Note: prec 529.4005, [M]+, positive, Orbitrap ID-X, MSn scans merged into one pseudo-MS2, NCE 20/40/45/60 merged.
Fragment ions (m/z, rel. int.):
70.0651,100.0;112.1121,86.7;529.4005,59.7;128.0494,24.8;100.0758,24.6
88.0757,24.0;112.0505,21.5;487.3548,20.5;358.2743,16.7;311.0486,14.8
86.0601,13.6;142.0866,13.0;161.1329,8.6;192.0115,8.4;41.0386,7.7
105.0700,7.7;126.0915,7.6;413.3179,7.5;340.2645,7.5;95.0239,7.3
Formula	C32H53N2O4+
Diagnostic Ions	100.0758 = methylene-morpholinium; 70.0651 = pyrrolinium (proline/pyrrolidine immonium)
Class	Steroid esters
Smiles	C1C(N2CCOCC2)C(O)CC2CCC3C(CCC4(C)C3CC([N+]3(CC=C)CCCC3)C4OC(C)=O)C12C
Name	Rocuronium
